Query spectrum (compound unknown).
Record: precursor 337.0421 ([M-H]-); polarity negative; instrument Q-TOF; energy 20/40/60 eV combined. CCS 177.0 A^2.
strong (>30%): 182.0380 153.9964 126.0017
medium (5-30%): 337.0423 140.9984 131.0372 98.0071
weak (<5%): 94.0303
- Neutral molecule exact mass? 338.0492
- Precursor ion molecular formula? C15H14ClN2O3S-
- Propose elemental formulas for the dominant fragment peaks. 182.0380 C9H9ClNO-, 153.9964 C6H4NO2S-, 126.0017 C5H4NOS-
- Formula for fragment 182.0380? C9H9ClNO-
- Which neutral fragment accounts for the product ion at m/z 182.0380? C6H5NO2S
- What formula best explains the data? C15H15ClN2O3S
- Calc. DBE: 9
- Groups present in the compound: amide, benzene ring, thiazole, aryl chloride
- Connectivity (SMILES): Cc1csc(=O)n1CC(=O)N1CC(C)Oc2c(Cl)cccc21
